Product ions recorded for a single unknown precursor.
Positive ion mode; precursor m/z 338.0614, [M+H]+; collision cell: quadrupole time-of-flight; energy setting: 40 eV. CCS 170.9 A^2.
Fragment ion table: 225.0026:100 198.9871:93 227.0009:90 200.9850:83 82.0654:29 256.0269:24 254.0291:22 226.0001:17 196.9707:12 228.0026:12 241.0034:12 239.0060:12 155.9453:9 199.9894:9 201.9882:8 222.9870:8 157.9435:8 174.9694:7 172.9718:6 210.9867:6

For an [M+H]+ ion, the uncharged species has mass 338.0614 - 1.0073 = 337.0541 Da.
The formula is C13H16BrN5O (+0.9 ppm, RDBE 8).
Main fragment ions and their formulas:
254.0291 C10H13BrN3+, loss of C3H4N2O
226.0001 C8H9BrN3+, loss of C5H8N2O
225.0026 C9H10BrN2+, loss of C4H7N3O
198.9871 C7H8BrN2+, loss of C6H9N3O
196.9707 C7H6BrN2+, loss of C6H11N3O
155.9453 C5H3BrN+, loss of C8H14N4O
82.0654 C5H8N+, loss of C8H9BrN4O
Parts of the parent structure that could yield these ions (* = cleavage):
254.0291 *CN1CCN(c2ccc(Br)cn2)CC1
225.0026 *CCN(CC*)c1ccc(Br)cn1
155.9453 *c1ccc(Br)cn1
Conclusion: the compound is Cc1noc(CN2CCN(c3ccc(Br)cn3)CC2)n1, formula C13H16BrN5O.
